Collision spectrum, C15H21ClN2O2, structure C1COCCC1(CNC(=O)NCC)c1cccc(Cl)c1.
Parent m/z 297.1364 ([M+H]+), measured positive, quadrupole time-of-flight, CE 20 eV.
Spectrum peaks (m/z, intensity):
{226.100, 100%}
{163.032, 91%}
{191.063, 89%}
{209.073, 54%}
{297.137, 40%}
{165.047, 18%}
{125.015, 18%}
{252.078, 18%}
{179.063, 7%}
